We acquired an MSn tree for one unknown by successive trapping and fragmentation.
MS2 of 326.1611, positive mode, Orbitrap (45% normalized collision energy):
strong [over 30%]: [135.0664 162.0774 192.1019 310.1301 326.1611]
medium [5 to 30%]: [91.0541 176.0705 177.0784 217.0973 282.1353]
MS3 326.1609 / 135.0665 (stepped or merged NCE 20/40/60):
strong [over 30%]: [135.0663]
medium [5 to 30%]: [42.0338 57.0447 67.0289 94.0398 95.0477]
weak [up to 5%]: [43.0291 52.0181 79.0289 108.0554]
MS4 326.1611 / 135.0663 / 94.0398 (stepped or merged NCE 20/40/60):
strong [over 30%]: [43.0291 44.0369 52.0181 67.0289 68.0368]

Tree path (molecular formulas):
C17H20N5O2+, minus C11H13NO2 gives C6H7N4+, minus C2H3N gives C4H4N3+
Question: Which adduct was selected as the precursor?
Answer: [M+H]+
Question: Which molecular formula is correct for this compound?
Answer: C17H19N5O2
Question: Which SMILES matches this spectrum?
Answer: COc1cc2c(cc1OC)CN(c1ccc3nnc(C)n3n1)CC2
